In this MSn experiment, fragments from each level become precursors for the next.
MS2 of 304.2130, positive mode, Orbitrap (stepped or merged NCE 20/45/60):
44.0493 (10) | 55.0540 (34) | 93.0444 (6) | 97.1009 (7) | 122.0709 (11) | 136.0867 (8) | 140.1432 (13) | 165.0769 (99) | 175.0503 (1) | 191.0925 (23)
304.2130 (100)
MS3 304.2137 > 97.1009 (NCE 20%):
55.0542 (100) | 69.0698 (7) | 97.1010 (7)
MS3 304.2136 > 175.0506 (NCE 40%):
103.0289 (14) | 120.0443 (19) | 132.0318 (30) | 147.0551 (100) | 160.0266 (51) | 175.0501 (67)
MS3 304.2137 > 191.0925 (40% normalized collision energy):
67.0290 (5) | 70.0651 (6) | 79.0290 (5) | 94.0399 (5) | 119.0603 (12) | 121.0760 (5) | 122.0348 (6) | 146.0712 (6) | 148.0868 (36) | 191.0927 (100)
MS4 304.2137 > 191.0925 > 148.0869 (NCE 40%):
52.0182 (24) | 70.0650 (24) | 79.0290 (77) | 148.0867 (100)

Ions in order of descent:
C16H26N5O+ -(C9H13N5O)-> C7H13+
C16H26N5O+ -(C7H15N)-> C9H11N4O+ -(CHNO)-> C8H10N3+
Question: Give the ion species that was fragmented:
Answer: [M+H]+
Question: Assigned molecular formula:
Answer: C16H25N5O
Question: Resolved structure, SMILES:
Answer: NC(=O)c1cc(N2CCN(CC3CCCCC3)CC2)ncn1
